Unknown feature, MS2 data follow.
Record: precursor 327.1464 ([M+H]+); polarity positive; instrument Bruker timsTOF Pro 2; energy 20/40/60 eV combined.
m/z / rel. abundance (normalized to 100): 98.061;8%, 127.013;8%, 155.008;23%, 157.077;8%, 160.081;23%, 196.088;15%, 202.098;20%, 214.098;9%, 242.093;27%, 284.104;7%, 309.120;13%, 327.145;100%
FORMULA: C17H18N4O3
SMILES: CN1CC(c2nc(C3CC(=O)N(c4ccccc4)C3)no2)CC1=O
